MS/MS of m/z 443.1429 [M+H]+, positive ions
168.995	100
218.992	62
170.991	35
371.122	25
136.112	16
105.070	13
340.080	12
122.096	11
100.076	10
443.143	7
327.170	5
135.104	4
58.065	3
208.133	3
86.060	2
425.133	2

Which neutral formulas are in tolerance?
C11H23F5N8OS2 (0.0 ppm), C16H20F2N8O3S (+2.1 ppm), C17H23ClN6O6 (-2.6 ppm), C20H24F2N2O5S (-4.0 ppm); 136 CHNOPSFCl formulas within 5 ppm
What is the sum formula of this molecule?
C20H24F2N2O5S
Resolved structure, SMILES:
CC1OC2(CC3CCC(C2)N3C(=O)c2ccccc2S(=O)(=O)C(F)F)CN(C)C1=O
MS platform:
Orbitrap ID-X
Which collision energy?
NCE 45%
